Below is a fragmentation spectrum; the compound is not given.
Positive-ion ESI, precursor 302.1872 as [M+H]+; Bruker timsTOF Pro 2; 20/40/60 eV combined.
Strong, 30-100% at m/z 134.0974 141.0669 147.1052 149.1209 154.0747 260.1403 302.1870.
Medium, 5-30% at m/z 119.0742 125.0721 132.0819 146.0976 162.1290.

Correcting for [M+H]+, the parent compound comes out at 302.1872 - 1.0073 = 301.1799 Da.
At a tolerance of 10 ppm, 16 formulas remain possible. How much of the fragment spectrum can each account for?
C17H23N3O2 +3.0 ppm, 100%
C12H24ClN7 +5.8 ppm, 87%
C10H20FN9O +8.1 ppm, 84%
Second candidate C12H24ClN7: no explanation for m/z 125.0721. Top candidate C17H23N3O2: C6H9N2O+.
With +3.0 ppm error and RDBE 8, C17H23N3O2 fits the fragments better than the alternatives.
Peak-by-peak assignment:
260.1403 C14H18N3O2+, loss of propene (C3H6)
162.1290 C11H16N+, loss of C6H8N2O2
154.0747 C7H10N2O2+, loss of C10H14N
149.1209 C10H15N+, loss of C7H9N2O2
147.1052 C10H13N+, loss of C7H11N2O2
146.0976 C10H12N+, loss of C7H12N2O2
141.0669 C6H9N2O2+, loss of C11H15N
134.0974 C9H12N+, loss of C8H12N2O2
125.0721 C6H9N2O+, loss of C11H15NO
Fragments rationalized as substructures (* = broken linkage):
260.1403 *c1cccc(C)c1NCc1cc(=O)n(C)c(=O)n1C
162.1290 *CNc1c(C)cccc1C(C)C
154.0747 *Cc1cc(=O)n(C)c(=O)n1C
149.1209 *Nc1c(C)cccc1C(C)C
The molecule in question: 1,3-dimethyl-6-({[2-methyl-6-(propan-2-yl)phenyl]amino}methyl)-1,2,3,4-tetrahydropyrimidine-2,4-dione (C17H23N3O2), SMILES Cn1c(=O)cc(CNc2c(C)cccc2C(C)C)n(C)c1=O.
